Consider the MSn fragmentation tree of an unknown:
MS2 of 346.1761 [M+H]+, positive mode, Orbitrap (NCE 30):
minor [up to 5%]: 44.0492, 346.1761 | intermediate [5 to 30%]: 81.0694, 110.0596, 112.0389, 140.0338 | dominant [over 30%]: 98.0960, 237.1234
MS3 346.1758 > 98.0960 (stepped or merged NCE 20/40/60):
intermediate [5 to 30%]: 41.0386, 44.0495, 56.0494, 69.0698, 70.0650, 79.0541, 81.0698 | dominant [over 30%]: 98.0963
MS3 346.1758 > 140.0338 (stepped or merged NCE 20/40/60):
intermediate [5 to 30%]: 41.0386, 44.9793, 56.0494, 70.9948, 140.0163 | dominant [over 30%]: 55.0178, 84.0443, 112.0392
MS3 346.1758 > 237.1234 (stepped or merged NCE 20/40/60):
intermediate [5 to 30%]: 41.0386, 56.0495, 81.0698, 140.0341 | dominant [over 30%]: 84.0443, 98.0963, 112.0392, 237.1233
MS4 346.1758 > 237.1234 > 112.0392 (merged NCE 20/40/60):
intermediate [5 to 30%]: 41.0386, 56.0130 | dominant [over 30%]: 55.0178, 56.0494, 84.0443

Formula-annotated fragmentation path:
C18H24N3O4+ -(C12H12N2O4)-> C6H12N+
C18H24N3O4+ -(C12H18N2O)-> C6H6NO3+
C18H24N3O4+ -(C6H7NO)-> C12H17N2O3+ -(C7H11NO)-> C5H6NO2+
Q: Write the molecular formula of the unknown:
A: C18H23N3O4
Q: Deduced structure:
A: C1CC(=O)N(CC(=O)N2CCCC(COc3ccnc(C)c3)C2)C1=O
